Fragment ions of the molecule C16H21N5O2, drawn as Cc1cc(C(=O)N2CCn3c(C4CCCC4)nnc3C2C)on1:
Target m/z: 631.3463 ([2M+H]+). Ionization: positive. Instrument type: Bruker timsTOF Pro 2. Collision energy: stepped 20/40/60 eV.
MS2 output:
-----
316.177 100 "C16H22N5O2+"
164.119 9 "C9H14N3+"
-----
